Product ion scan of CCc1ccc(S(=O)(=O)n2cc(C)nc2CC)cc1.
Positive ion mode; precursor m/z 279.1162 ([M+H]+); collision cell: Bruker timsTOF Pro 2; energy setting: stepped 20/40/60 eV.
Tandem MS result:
77.0400, int 30 (C6H5+)
79.0555, int 28 (C6H7+)
103.0553, int 27 (C8H7+)
105.0709, int 66 (C8H9+)
109.0771, int 46 (C6H9N2+)
110.0846, int 19 (C6H10N2+)
169.0325, int 43 (C8H9O2S+)
279.1168, int 100 (C14H19N2O2S+)
CCS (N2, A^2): 163.3
